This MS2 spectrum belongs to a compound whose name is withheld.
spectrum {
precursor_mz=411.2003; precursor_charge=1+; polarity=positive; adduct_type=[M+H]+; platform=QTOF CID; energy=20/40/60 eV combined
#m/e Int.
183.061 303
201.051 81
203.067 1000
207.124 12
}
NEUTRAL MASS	410.1918
PRECURSOR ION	C23H25F2N4O+
FRAGMENTS	203.067 C13H9F2+, 201.051 C13H7F2+
FORMULA	C23H24F2N4O
RDBE	13
SMILES	Cc1cc(C(=O)N2CCN(C(c3ccc(F)cc3)c3ccc(F)cc3)CC2)nn1C
NAME	1-[bis(4-fluorophenyl)methyl]-4-(1,5-dimethyl-1H-pyrazole-3-carbonyl)piperazine
